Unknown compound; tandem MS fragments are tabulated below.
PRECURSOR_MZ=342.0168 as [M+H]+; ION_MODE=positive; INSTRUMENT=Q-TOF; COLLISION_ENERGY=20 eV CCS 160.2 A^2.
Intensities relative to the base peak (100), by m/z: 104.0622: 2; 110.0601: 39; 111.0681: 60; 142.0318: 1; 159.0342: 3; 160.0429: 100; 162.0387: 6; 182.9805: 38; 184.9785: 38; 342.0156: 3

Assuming [M+H]+, what neutral mass results? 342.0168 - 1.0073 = 341.0095 Da.
Allowing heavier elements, C14H16BrNO2S fits at +3.0 ppm (RDBE 7).
Going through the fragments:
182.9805 C8H8Br+, loss of C6H9NO2S
160.0429 C6H10NO2S+, loss of C8H7Br
111.0681 C6H9NO+, loss of C8H8BrOS
110.0601 C6H8NO+, loss of C8H9BrOS
Assigned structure Cc1nc(CS(=O)C(C)c2cccc(Br)c2)oc1C; molecular formula C14H16BrNO2S.
